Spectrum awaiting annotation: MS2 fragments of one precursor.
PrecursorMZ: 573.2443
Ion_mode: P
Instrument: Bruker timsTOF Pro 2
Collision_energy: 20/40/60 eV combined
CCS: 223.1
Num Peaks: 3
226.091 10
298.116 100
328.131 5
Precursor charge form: [2M+Na]+
Give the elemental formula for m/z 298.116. C14H17N3NaO3+
Molecular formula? C14H17N3O3
Structure, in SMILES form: COc1ccc(CCNC(=O)c2cc[nH]n2)cc1OC
